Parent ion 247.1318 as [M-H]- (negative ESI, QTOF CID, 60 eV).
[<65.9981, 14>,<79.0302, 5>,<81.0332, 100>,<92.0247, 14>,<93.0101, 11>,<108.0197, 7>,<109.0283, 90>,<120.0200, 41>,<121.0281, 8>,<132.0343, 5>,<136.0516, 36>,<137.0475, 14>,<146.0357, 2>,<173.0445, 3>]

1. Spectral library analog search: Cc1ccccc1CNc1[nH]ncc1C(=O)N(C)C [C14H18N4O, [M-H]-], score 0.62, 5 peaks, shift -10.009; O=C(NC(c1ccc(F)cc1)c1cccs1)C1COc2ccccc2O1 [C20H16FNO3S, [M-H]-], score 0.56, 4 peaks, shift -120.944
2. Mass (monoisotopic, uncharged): 248.1386
3. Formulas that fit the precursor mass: C11H16N6O (+2.1 ppm), C9H21N4O2P (-4.6 ppm), C6H16F4N6 (+7.3 ppm), C10H20N2O5 (+7.5 ppm); 11 CHNOPSFCl formulas within 10 ppm
4. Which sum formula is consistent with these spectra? C11H16N6O
5. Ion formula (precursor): C11H15N6O-
6. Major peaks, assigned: 137.0475 C5H5N4O-; 136.0516 C6H6N3O-; 120.0200 C5H2N3O-; 108.0197 C4H2N3O-; 93.0101 C4HN2O-; 92.0247 C4H2N3-; 79.0302 C4H3N2-
7. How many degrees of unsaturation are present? 7
8. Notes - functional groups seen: amide, pyrazole
9. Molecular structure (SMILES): CN(C)C(=O)c1cn[nH]c1NCc1ccnn1C
